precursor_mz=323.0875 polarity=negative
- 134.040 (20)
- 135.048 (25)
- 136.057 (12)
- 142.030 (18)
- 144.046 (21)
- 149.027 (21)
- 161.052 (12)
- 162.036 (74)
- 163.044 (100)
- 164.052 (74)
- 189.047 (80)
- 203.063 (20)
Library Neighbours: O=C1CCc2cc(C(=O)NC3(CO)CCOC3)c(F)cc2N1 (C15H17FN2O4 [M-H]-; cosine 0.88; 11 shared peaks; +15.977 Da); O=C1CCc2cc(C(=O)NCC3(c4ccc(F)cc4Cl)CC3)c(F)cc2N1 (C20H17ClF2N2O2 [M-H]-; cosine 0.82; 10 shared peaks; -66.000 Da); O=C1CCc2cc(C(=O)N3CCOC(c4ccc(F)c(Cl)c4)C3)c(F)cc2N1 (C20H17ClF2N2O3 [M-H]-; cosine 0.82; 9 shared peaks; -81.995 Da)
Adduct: [M-H]-
Neutral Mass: 324.0944
Formula: C15H17FN2O3S
Precursor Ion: C15H16FN2O3S-
Fragments: 203.063 C11H8FN2O-, 189.047 C10H6FN2O-, 164.052 C9H7FNO-, 162.036 C9H5FNO-, 144.046 C9H6NO-
Name: 7-fluoro-N-[(3-hydroxythiolan-3-yl)methyl]-2-oxo-1,2,3,4-tetrahydroquinoline-6-carboxamide
Smiles: O=C1CCc2cc(C(=O)NCC3(O)CCSC3)c(F)cc2N1
Instrument: Bruker timsTOF Pro 2
Collision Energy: 60 eV
Ccs: 179.7
